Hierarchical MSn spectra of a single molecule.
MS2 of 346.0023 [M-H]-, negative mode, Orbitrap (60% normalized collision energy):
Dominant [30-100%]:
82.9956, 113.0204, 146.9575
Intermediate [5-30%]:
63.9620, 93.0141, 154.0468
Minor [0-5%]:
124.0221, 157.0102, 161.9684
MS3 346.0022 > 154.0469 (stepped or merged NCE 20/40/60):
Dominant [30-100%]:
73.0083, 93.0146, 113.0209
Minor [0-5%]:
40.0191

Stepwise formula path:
C13H10F2NO4S2- -(C5H4O4S2)-> C8H6F2N-
Elemental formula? C13H11F2NO4S2. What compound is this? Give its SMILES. O=S(=O)(NC(C)c1ccc(F)c(F)c1)c1ccsc1C(=O)O.
